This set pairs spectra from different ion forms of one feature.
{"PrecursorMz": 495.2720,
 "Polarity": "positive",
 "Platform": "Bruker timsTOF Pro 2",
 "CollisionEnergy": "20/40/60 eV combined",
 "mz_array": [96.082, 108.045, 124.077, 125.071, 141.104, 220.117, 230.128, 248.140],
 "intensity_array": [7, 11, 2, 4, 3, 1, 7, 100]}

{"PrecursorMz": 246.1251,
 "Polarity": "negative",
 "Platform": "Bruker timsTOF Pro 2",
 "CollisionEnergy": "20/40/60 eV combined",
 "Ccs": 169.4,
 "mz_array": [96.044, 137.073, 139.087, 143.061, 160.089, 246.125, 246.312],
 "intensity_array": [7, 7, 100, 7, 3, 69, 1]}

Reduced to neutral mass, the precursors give 247.1324 from 495.2720 as [2M+H]+, 247.1324 from 246.1251 as [M-H]-.
What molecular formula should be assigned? C13H17N3O2. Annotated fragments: from the [2M+H]+ precursor, 248.140 C13H18N3O2+, 230.128 C13H16N3O+, 125.071 C6H9N2O+, 108.045 C6H6NO+, 96.082 C6H10N+. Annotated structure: O=C(NCc1ccc[nH]c1=O)C12CCC1CNC2.
